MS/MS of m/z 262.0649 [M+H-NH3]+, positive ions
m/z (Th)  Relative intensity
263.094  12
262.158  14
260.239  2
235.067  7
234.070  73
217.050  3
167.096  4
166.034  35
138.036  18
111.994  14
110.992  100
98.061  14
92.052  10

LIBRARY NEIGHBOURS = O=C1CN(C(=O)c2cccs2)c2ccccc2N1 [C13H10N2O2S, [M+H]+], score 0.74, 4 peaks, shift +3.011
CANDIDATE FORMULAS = C10H8F2N8 (+0.6 ppm), C12H14N4O2S (+1.5 ppm), C11H18O6S (+6.3 ppm), C14H15ClN2O2 (+7.1 ppm), C19H15Cl (-7.4 ppm); 34 CHNOPSFCl formulas within 10 ppm
FORMULA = C12H14N4O2S
FRAGMENTS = 234.070 C11H12N3OS+, 166.034 C8H8NOS+, 110.992 C5H3OS+
SMILES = CC(Cn1cccn1)(NC(=O)c1ccsc1)C(N)=O
INSTRUMENT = Bruker timsTOF Pro 2
COLLISION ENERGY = 20 eV
CCS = 160.2
